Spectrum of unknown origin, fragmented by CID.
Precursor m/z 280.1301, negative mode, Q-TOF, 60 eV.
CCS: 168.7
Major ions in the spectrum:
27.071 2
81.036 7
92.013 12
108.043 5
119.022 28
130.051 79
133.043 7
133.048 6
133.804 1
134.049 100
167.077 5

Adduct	[M-H]-
Formula	C13H19N3O4
Smiles	Cc1nn(C)c(C)c1CC(=O)N1CCOCC1C(=O)O
